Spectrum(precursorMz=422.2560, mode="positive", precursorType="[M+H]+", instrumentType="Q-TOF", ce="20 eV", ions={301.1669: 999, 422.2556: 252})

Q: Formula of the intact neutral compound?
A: C24H31N5O2
Q: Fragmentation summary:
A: 301.1669 C16H21N4O2+
Q: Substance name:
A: 2-(4-{[benzyl(methyl)amino]methyl}piperidin-1-yl)-N-(2-oxo-2,3-dihydro-1H-1,3-benzodiazol-5-yl)propanamide
Q: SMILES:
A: CC(C(=O)Nc1ccc2[nH]c(=O)[nH]c2c1)N1CCC(CN(C)Cc2ccccc2)CC1
